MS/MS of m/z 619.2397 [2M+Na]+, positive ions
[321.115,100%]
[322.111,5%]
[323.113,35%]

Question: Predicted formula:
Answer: C15H20ClFN2O
Question: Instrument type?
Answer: Bruker timsTOF Pro 2
Question: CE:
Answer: 20 eV
Question: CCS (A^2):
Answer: 249.2
